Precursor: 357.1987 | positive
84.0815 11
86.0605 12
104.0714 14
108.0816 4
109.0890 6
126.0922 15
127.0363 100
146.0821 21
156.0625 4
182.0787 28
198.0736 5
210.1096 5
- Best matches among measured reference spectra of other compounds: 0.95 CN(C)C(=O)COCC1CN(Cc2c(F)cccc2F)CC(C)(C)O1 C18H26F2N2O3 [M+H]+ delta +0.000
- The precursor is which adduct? [M+H]+
- What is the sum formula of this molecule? C18H26F2N2O3
- Elemental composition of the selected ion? C18H27F2N2O3+
- Name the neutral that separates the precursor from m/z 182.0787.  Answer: C8H17NO3
- Groups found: amide, tertiary amine, benzene ring, morpholine, aryl fluoride
- Give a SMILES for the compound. CN(C)C(=O)COCC1CN(Cc2cccc(F)c2F)CC(C)(C)O1
- Which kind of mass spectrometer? Bruker timsTOF Pro 2
- CE: 40 eV
- Collision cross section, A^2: 180.4
